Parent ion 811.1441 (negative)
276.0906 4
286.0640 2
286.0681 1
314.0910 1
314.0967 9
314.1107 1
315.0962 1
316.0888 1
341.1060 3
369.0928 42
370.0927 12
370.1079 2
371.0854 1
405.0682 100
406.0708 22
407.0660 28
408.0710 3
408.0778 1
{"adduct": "[2M-H]-", "formula": "C19H19ClN2O4S", "fragments": "405.0682 C19H18ClN2O4S-", "smiles": "O=C(NC1CCOc2ccccc21)c1ccc(Cl)c(S(=O)(=O)NC2CC2)c1", "name": "4-chloro-3-(cyclopropylsulfamoyl)-N-(3,4-dihydro-2H-1-benzopyran-4-yl)benzamide", "instrument": "Bruker timsTOF Pro 2", "collision_energy": "40 eV", "ccs": "253.6"}
